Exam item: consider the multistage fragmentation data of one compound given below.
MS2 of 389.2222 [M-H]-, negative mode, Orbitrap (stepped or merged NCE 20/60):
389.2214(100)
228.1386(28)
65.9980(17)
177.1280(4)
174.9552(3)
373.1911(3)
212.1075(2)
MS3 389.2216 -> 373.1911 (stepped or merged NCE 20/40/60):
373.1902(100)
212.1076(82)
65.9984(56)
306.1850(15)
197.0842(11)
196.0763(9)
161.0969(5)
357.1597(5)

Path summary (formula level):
C25H29N2O2- -(CH4)-> C24H25N2O2-
Formula: C25H30N2O2
Class: Hydroxycinnamic acids and derivatives
Smiles: CC(C)c1cc(C=C(C#N)C(=O)NCCCc2ccccc2)cc(C(C)C)c1O
